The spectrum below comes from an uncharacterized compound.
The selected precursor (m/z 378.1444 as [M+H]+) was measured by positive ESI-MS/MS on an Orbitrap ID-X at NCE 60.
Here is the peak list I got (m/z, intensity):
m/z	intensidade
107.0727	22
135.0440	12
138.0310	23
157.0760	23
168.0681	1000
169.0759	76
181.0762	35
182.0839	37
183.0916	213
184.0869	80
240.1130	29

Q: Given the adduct [M+H]+, what is the neutral mass? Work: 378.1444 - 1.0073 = 377.1371 Da.
Got 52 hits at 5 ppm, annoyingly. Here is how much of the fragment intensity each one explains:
C16H20ClN7O2 +1.1 ppm, 99%
C21H19N3O4 -1.1 ppm, 100%
C15H20N7O3P +1.6 ppm, 100%
C14H16FN9O3 +2.9 ppm, 100%
C14H19N9O2S -3.0 ppm, 99%
Rather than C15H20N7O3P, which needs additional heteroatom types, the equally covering C21H19N3O4 is selected (-1.1 ppm, RDBE 14).
Main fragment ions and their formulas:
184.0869 C11H10N3+, loss of C10H10O4
169.0759 C11H9N2+, loss of C10H11NO4
168.0681 C11H8N2+, loss of C10H12NO4
Structural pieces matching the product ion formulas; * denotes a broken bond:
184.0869 *NCc1cccnc1-c1ccncc1
169.0759 *Cc1cccnc1-c1ccncc1
168.0681 *Cc1cccnc1-c1ccncc1
Best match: CC(Oc1ccc2c(c1)OCO2)C(=O)NCc1cccnc1-c1ccncc1 [C21H19N3O4]
